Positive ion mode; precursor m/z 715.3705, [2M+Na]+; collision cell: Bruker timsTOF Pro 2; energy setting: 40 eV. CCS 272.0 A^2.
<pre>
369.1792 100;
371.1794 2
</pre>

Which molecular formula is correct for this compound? C19H26N2O4. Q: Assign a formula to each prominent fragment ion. 369.1792 C19H26N2NaO4+.
